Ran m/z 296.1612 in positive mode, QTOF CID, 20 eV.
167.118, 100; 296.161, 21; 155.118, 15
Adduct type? [M+H]+. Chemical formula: C14H21N3O4. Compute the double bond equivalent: 6. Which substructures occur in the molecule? carboxylic acid, amide, methoxy, pyrazole. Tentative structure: COCCn1nc(C)c(CNC(=O)C2CC2C(=O)O)c1C.
